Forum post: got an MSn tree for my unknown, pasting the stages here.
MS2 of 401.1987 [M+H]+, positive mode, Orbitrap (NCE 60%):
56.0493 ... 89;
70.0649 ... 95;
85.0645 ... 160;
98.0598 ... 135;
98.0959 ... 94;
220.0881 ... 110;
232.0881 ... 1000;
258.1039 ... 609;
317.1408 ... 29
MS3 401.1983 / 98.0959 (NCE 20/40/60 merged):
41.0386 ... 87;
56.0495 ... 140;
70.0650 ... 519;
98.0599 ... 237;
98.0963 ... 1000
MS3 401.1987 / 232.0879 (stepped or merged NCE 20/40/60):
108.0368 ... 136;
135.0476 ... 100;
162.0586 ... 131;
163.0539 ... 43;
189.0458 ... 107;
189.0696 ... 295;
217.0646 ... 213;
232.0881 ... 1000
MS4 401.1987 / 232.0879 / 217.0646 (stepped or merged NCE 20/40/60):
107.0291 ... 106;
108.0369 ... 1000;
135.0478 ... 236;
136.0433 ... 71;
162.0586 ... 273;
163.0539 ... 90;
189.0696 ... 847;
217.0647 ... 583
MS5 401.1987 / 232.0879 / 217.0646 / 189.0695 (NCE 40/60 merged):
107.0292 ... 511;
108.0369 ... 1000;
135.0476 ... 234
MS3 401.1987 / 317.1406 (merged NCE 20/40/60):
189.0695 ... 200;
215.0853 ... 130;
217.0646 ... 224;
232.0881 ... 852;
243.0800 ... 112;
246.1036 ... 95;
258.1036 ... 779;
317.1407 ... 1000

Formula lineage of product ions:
C21H26FN4O3+, minus C15H14FN3O3 gives C6H12N+
C21H26FN4O3+, minus C9H15NO2 gives C12H11FN3O+, minus CH3 gives C11H8FN3O+, minus CO gives C10H8FN3+
C21H26FN4O3+, minus C5H8O gives C16H18FN4O2+
Formula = C21H25FN4O3
Smiles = COc1ccc(-c2ncnc(N3CC(N(C)C(=O)C4CCCCO4)C3)c2F)cc1
